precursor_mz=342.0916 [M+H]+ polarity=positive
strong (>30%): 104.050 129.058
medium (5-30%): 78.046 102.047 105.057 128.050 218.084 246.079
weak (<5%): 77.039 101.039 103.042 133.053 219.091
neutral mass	341.0834
candidate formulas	C9H19F3NO7P (-2.3 ppm), C17H15N3O3S (+2.7 ppm), C12H21FNO5PS (-5.5 ppm), C11H16N7O2PS (+5.7 ppm), C14H16F5NOS (-8.7 ppm); 86 CHNOPSFCl formulas within 10 ppm
formula	C17H15N3O3S
smiles	CN(c1ccccc1C(N)=O)S(=O)(=O)c1cccc2ncccc12
instrument	Bruker timsTOF Pro 2
collision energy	60 eV
ccs	169.8
